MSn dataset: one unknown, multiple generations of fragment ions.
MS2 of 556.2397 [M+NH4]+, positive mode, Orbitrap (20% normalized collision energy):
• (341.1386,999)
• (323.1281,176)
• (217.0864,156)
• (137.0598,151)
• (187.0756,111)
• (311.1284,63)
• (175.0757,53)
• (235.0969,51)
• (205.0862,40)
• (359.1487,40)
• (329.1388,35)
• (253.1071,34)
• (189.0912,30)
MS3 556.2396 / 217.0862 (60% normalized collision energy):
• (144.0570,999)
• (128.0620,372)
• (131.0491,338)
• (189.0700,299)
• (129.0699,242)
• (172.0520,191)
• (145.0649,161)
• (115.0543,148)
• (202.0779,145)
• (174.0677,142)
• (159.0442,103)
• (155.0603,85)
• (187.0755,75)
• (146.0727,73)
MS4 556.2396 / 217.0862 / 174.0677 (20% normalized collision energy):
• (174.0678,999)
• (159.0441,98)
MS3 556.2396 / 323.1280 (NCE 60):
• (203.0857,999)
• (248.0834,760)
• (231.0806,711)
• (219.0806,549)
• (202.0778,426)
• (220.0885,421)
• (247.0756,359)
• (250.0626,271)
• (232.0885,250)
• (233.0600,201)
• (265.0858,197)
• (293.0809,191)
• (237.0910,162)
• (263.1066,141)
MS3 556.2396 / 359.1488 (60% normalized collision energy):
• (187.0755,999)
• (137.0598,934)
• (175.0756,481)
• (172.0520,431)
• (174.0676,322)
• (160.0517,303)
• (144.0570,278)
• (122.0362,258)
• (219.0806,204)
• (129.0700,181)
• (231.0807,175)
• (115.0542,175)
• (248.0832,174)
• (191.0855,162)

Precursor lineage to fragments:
C26H38NO12+, minus C13H25NO9 gives C13H13O3+, minus C2H3O gives C11H10O2+
C26H38NO12+, minus C6H19NO8 gives C20H19O4+
C26H38NO12+, minus C6H15NO6 gives C20H23O6+
Q: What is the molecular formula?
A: C26H34O12
Q: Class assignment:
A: Lignans, neolignans and related compounds / Lignan glycosides
Q: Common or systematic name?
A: (+)-Cycloolivil glucoside
Q: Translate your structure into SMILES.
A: COc1cc2c(cc1O)C(c1ccc(OC3OC(CO)C(O)C(O)C3O)c(OC)c1)C(CO)C(O)(CO)C2
